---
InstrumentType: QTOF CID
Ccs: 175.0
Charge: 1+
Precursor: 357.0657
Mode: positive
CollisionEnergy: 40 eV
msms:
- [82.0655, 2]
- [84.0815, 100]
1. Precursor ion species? [M+H]+
2. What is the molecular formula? C13H16ClF3N2O2S
3. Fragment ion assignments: 84.0815 C5H10N+
4. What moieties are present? secondary amine, sulfonamide, benzene ring, piperidine, trifluoromethyl, aryl chloride
5. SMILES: CN(C1CCNCC1)S(=O)(=O)c1ccc(Cl)c(C(F)(F)F)c1
